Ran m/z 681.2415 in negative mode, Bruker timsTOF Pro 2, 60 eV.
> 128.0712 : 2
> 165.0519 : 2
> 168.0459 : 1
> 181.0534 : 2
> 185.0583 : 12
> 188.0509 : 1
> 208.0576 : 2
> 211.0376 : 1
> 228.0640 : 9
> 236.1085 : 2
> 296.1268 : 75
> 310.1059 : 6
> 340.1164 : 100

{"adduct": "[2M-H]-", "formula": "C17H18F3NO3", "smiles": "CC1(C(=O)O)CCN(C(=O)C2CC2c2ccccc2C(F)(F)F)C1", "name": "3-methyl-1-{2-[2-(trifluoromethyl)phenyl]cyclopropanecarbonyl}pyrrolidine-3-carboxylic acid"}
